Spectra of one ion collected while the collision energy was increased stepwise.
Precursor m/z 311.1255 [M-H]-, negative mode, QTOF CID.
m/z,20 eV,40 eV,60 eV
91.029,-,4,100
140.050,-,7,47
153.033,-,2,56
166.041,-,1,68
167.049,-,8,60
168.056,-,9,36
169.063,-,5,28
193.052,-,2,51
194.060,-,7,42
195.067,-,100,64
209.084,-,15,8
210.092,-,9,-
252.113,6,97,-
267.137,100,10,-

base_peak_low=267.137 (C14H15N6-); base_peak_high=91.029 (C5H3N2-)
Q: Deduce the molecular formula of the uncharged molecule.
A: C15H16N6O2
Q: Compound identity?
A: 6-[2-(1-ethyl-1H-1,2,3-triazol-5-yl)ethenyl]-1,3-dimethyl-1H-pyrazolo[3,4-b]pyridine-4-carboxylic acid
Q: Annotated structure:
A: CCn1nncc1C=Cc1cc(C(=O)O)c2c(C)nn(C)c2n1
